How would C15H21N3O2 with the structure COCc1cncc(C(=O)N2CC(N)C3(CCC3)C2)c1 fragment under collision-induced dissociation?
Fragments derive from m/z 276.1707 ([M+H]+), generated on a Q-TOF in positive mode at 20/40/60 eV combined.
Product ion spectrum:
Abundant [over 30%] at m/z 152.0710 / 276.1712.
Less abundant [5 to 30%] at m/z 90.0344 / 93.0577 / 94.0653 / 122.0604 / 150.0552.
